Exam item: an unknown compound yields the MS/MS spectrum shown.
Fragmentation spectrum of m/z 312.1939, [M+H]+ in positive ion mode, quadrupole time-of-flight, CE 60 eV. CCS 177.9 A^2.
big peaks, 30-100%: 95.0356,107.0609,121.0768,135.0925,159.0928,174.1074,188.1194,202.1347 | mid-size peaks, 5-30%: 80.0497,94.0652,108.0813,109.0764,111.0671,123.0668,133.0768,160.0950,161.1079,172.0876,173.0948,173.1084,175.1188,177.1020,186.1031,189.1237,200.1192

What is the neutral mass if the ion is [M+H]+? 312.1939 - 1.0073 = 311.1866 Da.
22 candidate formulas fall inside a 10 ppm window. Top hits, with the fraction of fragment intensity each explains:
C13H22FN7O -1.2 ppm, 83%
C16H21N7 +2.5 ppm, 85%
C13H25N7S -8.3 ppm, 83%
Equal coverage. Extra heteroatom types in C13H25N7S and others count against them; C16H21N7 stands (+2.5 ppm, RDBE 10).
Which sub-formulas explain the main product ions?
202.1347 C12H16N3+, loss of C4H6N4
200.1192 C12H14N3+, loss of C4H8N4
188.1194 C11H14N3+, loss of C5H8N4
173.0948 C10H11N3+, loss of C6H11N4
172.0876 C10H10N3+, loss of C6H12N4
159.0928 C10H11N2+, loss of C6H11N5
133.0768 C8H9N2+, loss of C8H13N5
121.0768 C7H9N2+, loss of C9H13N5
95.0356 C3H3N4+, loss of C13H19N3
Candidate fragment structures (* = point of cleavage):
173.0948 *N(*)c1nc(C2CC2)nc2c1CCC2
172.0876 *N(*)c1nc(C2CC2)nc2c1CCC2
159.0928 *c1nc(C2CC2)nc2c1CCC2
121.0768 *c1nc(*)c2c(n1)CCC2
Verdict: 1-{2-cyclopropyl-5H,6H,7H-cyclopenta[d]pyrimidin-4-yl}-4-(1H-1,2,4-triazol-3-yl)piperazine, formula C16H21N7, SMILES c1nc(N2CCN(c3nc(C4CC4)nc4c3CCC4)CC2)n[nH]1.
